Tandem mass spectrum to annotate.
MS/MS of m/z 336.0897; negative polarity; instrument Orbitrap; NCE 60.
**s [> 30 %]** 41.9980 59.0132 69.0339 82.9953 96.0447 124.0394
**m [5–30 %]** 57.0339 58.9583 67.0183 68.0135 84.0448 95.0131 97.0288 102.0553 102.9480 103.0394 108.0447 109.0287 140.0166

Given [M-H]-, one obtains M = 336.0897 + 1.0073 = 337.0970 Da.
Taking C16H19NO5S from the 38 candidates at 5 ppm (-4.2 ppm error, RDBE 8).
Peak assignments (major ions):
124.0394 C6H6NO2-, loss of C10H12O3S
96.0447 C5H6NO-, loss of C11H12O4S
82.9953 C4H3S-, loss of C12H15NO5
59.0132 C2H3O2-, loss of C14H15NO3S; acetate or sugar cross-ring ion
41.9980 CNO-, loss of C15H18O4S; cyanate
Explained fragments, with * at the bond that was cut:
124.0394 *NCC(*)(O)c1ccco1
96.0447 *CNC(=O)C(*)(C)C
82.9953 *c1cccs1
59.0132 *OC(C)=O
The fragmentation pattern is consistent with CC(=O)OC(C)(C)C(=O)NCC(O)(c1ccco1)c1cccs1, formula C16H19NO5S.
